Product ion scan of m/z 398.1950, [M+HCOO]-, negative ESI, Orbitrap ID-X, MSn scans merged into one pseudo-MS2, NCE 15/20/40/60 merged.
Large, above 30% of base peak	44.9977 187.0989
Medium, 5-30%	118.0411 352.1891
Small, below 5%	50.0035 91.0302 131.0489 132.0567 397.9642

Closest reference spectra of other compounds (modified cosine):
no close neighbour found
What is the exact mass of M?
353.1964
Formula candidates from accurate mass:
C18H23N7O (+1.1 ppm), C17H36ClNS2 (-2.8 ppm), C14H31N3O5S (-4.7 ppm), C13H23F4N7 (+4.8 ppm), C17H27N3O5 (+4.9 ppm); 20 CHNOPSFCl formulas within 5 ppm
What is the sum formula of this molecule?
C18H23N7O
For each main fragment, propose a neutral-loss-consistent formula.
352.1891 C18H22N7O-; 187.0989 C10H11N4-; 131.0489 C7H5N3-; 118.0411 C6H4N3-; 91.0302 C5H3N2-
What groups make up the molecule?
nitrile, urea, pyridine, piperazine, pyrazole
Inferred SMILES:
Cc1c(C(C)NC(=O)N2CCN(c3ccc(C#N)cn3)CC2)cnn1C
Common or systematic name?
4-(5-cyanopyridin-2-yl)-N-[1-(1,5-dimethyl-1H-pyrazol-4-yl)ethyl]piperazine-1-carboxamide
